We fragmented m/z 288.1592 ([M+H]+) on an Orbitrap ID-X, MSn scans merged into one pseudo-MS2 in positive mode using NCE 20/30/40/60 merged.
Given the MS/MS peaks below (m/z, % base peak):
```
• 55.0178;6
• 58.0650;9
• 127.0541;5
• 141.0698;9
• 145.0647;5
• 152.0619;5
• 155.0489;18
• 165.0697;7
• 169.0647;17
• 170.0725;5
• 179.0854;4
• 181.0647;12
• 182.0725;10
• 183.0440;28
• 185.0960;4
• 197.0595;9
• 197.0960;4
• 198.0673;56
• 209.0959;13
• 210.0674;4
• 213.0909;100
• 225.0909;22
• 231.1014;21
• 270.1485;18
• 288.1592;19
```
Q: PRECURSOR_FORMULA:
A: C17H22NO3+
Q: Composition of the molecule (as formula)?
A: C17H21NO3
Q: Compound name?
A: galanthamine
Q: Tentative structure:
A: COc1ccc2c3c1OC1CC(O)C=CC31CCN(C)C2
